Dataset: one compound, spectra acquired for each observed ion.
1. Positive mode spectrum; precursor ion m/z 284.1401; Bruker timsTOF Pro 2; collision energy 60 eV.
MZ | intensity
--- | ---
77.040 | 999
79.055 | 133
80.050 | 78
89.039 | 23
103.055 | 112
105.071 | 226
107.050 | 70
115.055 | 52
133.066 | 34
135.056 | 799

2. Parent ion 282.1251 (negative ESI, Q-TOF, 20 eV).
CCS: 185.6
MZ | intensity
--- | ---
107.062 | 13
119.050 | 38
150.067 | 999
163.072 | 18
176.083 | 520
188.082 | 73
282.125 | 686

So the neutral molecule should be 283.1328 from 284.1401 as [M+H]+, 283.1324 from 282.1251 as [M-H]-.
Q: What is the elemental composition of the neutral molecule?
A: C16H17N3O2
Q: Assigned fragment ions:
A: from the [M+H]+ precursor, 135.056 C7H7N2O+; 105.071 C8H9+; 103.055 C8H7+; 79.055 C6H7+; 77.040 C6H5+
Q: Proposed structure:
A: O=C(NCC1Cc2ccccc2O1)c1cc(C2CC2)[nH]n1
Q: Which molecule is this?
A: 5-cyclopropyl-N-[(2,3-dihydro-1-benzofuran-2-yl)methyl]-1H-pyrazole-3-carboxamide
